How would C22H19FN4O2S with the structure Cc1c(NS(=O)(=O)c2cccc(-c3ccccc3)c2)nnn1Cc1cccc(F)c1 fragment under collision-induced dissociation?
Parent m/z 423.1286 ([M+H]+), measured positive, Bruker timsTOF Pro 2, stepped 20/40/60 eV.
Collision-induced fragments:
strong (>30%): 109.045 423.129
medium (5-30%): 83.030 153.070
weak (<5%): 152.062 201.037 206.097
